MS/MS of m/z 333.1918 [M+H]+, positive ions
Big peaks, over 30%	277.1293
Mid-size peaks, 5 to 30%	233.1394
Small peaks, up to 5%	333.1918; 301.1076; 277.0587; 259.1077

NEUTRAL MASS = 332.1848
CANDIDATE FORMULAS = C14H28ClF3N2O (+0.9 ppm), C17H24N4O3 (-1.0 ppm), C11H25N8O2P (+2.2 ppm); 15 CHNOPSFCl formulas within 5 ppm
FORMULA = C17H24N4O3
PRECURSOR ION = C17H25N4O3+
SMILES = CC1CC(=O)c2ncnc(N3CCN(C(=O)OC(C)(C)C)CC3)c21
INSTRUMENT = Orbitrap ID-X
COLLISION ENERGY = NCE 30
